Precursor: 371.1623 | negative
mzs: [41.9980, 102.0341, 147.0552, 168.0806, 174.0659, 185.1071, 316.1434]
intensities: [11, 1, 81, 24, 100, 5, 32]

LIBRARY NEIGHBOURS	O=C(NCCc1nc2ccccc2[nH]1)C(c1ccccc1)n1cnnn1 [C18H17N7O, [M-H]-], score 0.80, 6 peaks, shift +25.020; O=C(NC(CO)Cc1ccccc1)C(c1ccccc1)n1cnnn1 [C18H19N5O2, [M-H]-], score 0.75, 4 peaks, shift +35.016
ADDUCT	[M-H]-
NEUTRAL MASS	372.1699
FORMULA	C21H20N6O
RDBE	15
SMILES	O=C(NC1CCCc2c1[nH]c1ccccc21)C(c1ccccc1)n1cnnn1
INSTRUMENT	Orbitrap ID-X
COLLISION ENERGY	NCE 20%
